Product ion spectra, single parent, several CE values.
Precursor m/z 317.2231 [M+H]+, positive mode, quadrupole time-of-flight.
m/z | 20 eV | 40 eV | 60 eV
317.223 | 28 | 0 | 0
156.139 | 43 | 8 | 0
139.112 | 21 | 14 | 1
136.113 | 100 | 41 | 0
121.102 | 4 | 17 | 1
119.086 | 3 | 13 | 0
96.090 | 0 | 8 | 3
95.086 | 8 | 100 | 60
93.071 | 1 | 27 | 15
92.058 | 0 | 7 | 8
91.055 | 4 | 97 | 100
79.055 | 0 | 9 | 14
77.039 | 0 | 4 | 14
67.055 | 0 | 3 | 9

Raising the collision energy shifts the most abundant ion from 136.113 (C9H14N+) to 91.055 (C7H7+).
Molecular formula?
C19H28N2O2
Structure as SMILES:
O=C(NCCCc1ccccc1)NC1CCCC12CCOCC2
Name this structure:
3-{8-oxaspiro[4.5]decan-1-yl}-1-(3-phenylpropyl)urea
